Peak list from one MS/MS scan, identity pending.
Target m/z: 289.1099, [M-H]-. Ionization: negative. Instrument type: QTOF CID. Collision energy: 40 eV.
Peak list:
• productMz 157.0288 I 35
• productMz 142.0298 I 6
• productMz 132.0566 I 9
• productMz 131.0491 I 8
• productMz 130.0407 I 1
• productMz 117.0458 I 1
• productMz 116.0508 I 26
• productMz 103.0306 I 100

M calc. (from [M-H]-): 289.1099 + 1.0073 = 290.1172 Da
Mass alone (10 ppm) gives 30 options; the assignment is C17H14N4O, error +1.4 ppm, RDBE 13.
Assign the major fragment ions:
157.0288 C8H3N3O-, loss of C9H10N
142.0298 C9H4NO-, loss of C8H9N3
132.0566 C7H6N3-, loss of C10H7NO
116.0508 C8H6N-, loss of C9H7N3O
103.0306 C6H3N2-, loss of C11H10N2O
The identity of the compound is C#Cc1cccc(NC(=O)CN(C)c2ccc(C#N)nc2)c1, formula C17H14N4O.
